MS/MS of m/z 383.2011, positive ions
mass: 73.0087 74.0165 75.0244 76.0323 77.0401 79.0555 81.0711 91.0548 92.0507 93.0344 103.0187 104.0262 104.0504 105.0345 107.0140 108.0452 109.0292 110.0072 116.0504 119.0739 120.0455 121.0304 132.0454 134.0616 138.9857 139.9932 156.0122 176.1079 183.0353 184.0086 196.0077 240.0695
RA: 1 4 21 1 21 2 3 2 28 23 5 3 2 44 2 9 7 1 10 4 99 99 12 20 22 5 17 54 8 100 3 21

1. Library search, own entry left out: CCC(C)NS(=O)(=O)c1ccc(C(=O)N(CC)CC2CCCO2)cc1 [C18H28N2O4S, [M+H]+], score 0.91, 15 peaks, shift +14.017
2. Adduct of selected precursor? [M+H]+
3. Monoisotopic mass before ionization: 382.1926
4. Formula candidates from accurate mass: C22H29F3S (-1.0 ppm), C19H30N2O4S (+3.1 ppm), C14H28ClF5N4 (+4.1 ppm); 69 CHNOPSFCl formulas within 10 ppm
5. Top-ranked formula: C19H30N2O4S
6. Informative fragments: 105.0345 = benzoyl, 77.0401 = phenyl
7. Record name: N-(butan-2-yl)-4-(4-hydroxy-4-propylpiperidine-1-carbonyl)benzene-1-sulfonamide
8. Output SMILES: c1(S(=O)(=O)NC(C)CC)ccc(C(=O)N2CCC(O)(CCC)CC2)cc1
9. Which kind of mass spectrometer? Bruker timsTOF Pro 2
10. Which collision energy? 60 eV
11. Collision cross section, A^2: 202.3
